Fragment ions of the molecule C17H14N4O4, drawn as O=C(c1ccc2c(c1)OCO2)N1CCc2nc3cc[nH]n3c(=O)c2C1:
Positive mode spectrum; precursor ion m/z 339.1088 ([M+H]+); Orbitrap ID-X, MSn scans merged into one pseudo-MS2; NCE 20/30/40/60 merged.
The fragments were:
Ion m/z | Abundance
149.023 | 100
65.038 | 72
121.028 | 28
339.109 | 24
174.066 | 21
146.071 | 5
53.038 | 4
162.066 | 4
80.049 | 3
166.050 | 3
139.039 | 3
120.055 | 3
119.060 | 2
